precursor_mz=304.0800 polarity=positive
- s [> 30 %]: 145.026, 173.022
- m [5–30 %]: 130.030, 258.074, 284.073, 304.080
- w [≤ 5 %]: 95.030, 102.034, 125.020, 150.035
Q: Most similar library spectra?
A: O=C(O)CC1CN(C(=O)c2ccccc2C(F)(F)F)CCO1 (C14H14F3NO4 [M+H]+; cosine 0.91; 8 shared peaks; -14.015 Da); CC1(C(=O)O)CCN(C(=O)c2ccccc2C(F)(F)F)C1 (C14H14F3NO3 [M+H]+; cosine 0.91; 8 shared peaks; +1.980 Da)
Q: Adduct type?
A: [M+H]+
Q: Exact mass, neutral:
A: 303.0718
Q: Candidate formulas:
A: C13H12F3NO4 (+2.9 ppm), C10H13N3O8 (+8.1 ppm), C12H10FN7S (+8.2 ppm); 49 CHNOPSFCl formulas within 10 ppm
Q: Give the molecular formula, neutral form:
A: C13H12F3NO4
Q: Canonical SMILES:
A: O=C(O)C1CN(C(=O)c2ccccc2C(F)(F)F)CCO1
Q: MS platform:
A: Bruker timsTOF Pro 2
Q: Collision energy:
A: stepped 20/40/60 eV
